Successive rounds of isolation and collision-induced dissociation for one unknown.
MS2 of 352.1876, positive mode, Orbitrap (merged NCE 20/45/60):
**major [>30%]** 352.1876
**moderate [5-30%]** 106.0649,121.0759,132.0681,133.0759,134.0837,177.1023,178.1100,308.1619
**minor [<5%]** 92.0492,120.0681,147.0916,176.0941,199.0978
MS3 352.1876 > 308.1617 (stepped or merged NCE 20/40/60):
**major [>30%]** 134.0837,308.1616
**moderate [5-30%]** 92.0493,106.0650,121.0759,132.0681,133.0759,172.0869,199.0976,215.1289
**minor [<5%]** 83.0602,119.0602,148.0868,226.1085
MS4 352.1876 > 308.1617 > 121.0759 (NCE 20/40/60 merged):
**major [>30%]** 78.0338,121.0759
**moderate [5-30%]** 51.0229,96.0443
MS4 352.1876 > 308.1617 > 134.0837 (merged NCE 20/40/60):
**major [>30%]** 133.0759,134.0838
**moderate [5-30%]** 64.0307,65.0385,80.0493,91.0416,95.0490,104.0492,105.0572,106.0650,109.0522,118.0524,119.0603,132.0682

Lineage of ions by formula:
C18H22N7O+ -(C2H4O)-> C16H18N7+ -(C9H9N5)-> C7H9N2+
C18H22N7O+ -(C2H4O)-> C16H18N7+ -(C8H8N5)-> C8H10N2+
Question: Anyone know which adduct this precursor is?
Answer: [M+H]+
Question: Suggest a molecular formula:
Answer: C18H21N7O
Question: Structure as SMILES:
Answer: Cc1cnn(-c2cc(NCc3ccnc(N4CCOCC4)c3)ncn2)c1
